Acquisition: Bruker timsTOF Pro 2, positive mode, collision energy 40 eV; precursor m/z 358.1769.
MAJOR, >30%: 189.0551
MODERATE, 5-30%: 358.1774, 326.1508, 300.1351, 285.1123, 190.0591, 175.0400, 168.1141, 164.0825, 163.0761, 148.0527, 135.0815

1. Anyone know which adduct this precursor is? [M+H]+
2. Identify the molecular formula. C19H23N3O4
3. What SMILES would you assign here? C(=O)(Nc1c(C)nn(CCOC)c1C)c1oc2c(OC)cccc2c1C
4. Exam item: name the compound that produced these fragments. 7-methoxy-N-[1-(2-methoxyethyl)-3,5-dimethyl-1H-pyrazol-4-yl]-3-methyl-1-benzofuran-2-carboxamide
